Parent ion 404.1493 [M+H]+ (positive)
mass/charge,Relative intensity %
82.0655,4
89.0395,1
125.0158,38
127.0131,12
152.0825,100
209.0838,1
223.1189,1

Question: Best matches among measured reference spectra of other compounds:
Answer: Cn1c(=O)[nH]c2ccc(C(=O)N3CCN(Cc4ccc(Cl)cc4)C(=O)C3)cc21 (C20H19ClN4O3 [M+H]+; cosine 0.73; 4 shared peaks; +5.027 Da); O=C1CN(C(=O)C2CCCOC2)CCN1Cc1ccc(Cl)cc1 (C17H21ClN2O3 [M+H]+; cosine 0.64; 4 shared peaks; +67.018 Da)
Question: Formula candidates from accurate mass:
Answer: C20H17F4N5 (0.0 ppm), C19H22ClN5O3 (+2.2 ppm), C17H19ClFN9 (-3.9 ppm); 129 CHNOPSFCl formulas within 10 ppm
Question: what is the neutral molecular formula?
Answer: C19H22ClN5O3
Question: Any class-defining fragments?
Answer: 125.0158 = chlorobenzyl
Question: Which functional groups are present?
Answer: amide, lactam, benzene ring, piperazine, aryl chloride
Question: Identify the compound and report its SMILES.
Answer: O=C(Cn1nc2n(c1=O)CCCC2)N1CCN(Cc2ccc(Cl)cc2)C(=O)C1
Question: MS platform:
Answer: Bruker timsTOF Pro 2
Question: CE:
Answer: 40 eV
Question: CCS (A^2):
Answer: 196.8
